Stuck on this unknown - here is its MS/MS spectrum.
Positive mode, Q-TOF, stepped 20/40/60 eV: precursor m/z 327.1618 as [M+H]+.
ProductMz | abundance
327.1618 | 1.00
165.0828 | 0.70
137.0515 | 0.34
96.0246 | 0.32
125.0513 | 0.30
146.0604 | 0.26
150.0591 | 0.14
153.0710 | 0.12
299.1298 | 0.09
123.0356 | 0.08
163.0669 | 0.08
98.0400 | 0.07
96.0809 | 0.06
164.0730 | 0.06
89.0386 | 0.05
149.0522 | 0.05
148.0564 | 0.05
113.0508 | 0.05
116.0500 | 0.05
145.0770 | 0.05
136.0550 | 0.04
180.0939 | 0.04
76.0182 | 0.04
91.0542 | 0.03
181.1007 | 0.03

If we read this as [M+H]+, the neutral should be 327.1618 - 1.0073 = 326.1545 Da.
41 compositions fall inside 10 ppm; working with C18H19FN4O (+0.7 ppm; RDBE 11).
Annotated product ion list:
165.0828 C9H10FN2+, loss of C9H10N2O
146.0604 C9H8NO+, loss of C9H12FN3
137.0515 C7H6FN2+, loss of C11H14N2O
125.0513 C6H6FN2+, loss of C12H14N2O
96.0246 C5H3FN+, loss of C13H17N3O
Cleavage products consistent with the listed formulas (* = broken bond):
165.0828 *C1CCN(c2ncccc2F)C1
146.0604 *Cc1ccc(C#N)c(OC)c1
96.0246 *c1ncccc1F
With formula C18H19FN4O, the structure that explains the spectrum is COc1cc(CNC2CCN(c3ncccc3F)C2)ccc1C#N.
